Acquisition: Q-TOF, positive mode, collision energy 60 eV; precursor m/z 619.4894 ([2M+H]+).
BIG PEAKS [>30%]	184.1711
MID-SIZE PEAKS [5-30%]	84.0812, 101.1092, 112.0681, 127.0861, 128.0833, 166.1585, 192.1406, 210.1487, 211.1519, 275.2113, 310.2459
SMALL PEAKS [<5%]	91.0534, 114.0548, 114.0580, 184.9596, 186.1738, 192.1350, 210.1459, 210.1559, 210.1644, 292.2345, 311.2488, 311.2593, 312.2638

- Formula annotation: C17H31N3O2
- Which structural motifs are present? alcohol, primary amine, urea, pyrrolidine
- Annotation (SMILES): CC1CCC(O)C(C2CCCN2C(=O)NCC2(N)CCC2)C1
